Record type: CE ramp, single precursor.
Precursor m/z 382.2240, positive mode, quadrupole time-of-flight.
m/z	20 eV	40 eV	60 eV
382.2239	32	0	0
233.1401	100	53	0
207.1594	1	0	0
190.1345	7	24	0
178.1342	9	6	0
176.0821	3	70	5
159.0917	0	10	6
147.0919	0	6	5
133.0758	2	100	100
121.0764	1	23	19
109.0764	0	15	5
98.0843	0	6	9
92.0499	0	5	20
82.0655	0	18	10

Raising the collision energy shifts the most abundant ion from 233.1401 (C12H17N4O+) to 133.0758 (C8H9N2+).
ADDUCT	[M+H]+
FRAGMENTS	233.1401 C12H17N4O+; 190.1345 C11H16N3+; 176.0821 C9H10N3O+; 133.0758 C8H9N2+; 121.0764 C7H9N2+; 109.0764 C6H9N2+; 92.0499 C6H6N+; 82.0655 C5H8N+
FORMULA	C21H27N5O2
SMILES	CN1CCN(c2ncccc2CNC(=O)NC2c3ccccc3CC2O)CC1
